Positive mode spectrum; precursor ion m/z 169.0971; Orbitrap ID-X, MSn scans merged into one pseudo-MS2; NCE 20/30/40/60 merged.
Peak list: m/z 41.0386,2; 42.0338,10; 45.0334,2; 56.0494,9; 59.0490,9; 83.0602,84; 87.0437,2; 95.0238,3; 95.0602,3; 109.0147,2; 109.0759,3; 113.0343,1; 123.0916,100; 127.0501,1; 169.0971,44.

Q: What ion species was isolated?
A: [M+H]+
Q: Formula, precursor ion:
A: C8H13N2O2+
Q: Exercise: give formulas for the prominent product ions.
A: 123.0916 C7H11N2+; 83.0602 C4H7N2+; 59.0490 C3H7O+
Q: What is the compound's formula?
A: C8H12N2O2
Q: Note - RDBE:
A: 4
Q: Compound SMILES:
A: Cc1ccn(C(C)(C)C(=O)O)n1
